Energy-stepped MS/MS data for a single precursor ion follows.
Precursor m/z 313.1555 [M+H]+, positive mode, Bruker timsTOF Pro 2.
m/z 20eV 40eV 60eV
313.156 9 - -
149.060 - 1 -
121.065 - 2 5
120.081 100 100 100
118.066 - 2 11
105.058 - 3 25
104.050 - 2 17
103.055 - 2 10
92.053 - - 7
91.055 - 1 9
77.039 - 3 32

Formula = C18H20N2O3
Smiles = COC(=O)c1ccc(CNC(=O)CN(C)c2ccccc2)cc1
